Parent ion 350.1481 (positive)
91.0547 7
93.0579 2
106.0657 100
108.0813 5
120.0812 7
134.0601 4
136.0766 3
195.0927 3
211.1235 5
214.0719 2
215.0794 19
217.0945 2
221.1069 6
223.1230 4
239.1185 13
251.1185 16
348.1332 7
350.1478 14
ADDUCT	[M+H]+
NEUTRAL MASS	349.1402
FORMULA	C18H18F3N3O
GROUPS	amide, tertiary amine, benzene ring, pyridine, trifluoromethyl
SMILES	O=C(CCc1ccncc1)Nc1cccc2c1CN(CC(F)(F)F)C2
INSTRUMENT	Bruker timsTOF Pro 2
COLLISION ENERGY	40 eV
CCS	173.5
